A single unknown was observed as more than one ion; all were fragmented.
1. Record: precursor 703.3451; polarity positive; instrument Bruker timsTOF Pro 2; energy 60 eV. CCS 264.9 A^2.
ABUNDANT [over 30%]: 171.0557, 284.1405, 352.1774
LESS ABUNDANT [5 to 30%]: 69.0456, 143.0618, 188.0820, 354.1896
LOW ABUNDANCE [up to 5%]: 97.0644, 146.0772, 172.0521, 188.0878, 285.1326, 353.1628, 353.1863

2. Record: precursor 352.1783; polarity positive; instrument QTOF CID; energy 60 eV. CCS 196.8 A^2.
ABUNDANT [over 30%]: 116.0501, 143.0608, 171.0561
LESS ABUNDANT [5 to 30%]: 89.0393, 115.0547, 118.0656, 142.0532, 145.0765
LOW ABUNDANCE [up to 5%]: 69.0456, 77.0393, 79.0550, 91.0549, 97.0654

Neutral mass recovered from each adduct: 351.1689 from 703.3451 as [2M+H]+, 351.1710 from 352.1783 as [M+H]+.
Formula: C19H21N5O2
Fragments: from the [M+H]+ precursor, 171.0561 C10H7N2O+; 145.0765 C9H9N2+; 143.0608 C9H7N2+; 116.0501 C8H6N+; 89.0393 C7H5+
Smiles: O=C(NC1CC(Cn2ccnc2)CC1O)c1ccc(-c2cn[nH]c2)cc1
